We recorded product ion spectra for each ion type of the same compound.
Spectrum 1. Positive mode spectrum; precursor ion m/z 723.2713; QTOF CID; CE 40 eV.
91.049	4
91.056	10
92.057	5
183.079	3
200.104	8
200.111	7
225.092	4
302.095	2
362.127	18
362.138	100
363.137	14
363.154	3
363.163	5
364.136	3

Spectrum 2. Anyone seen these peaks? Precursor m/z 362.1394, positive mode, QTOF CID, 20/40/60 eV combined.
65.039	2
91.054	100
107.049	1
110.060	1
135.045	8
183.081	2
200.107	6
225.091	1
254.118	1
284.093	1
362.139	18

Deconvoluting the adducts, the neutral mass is 361.1320 from 723.2713 as [2M+H]+; 361.1321 from 362.1394 as [M+H]+.
1. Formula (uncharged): C22H19NO4
2. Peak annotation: from the [2M+H]+ precursor, 362.138 C22H20NO4+, 225.092 C15H13O2+, 183.079 C13H11O+
3. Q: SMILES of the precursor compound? O=C(Nc1ccc(OCc2ccccc2)cc1)C1COc2ccccc2O1
